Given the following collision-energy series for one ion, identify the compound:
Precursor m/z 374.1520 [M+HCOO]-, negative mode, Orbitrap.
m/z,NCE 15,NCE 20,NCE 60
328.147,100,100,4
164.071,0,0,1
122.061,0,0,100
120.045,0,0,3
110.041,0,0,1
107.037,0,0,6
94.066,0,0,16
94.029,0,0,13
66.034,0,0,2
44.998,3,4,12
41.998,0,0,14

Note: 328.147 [C18H19FN3O2-] is the top peak at low CE, replaced by 122.061 [C7H8NO-] once the energy is high.
Fragments	328.147 C18H19FN3O2-; 122.061 C7H8NO-; 94.066 C6H8N-; 94.029 C5H4NO-; 41.998 CNO-
Formula	C18H20FN3O2
Smiles	CCc1cc(C(=O)NC2CCN(c3ccccc3F)C2)cc(=O)[nH]1
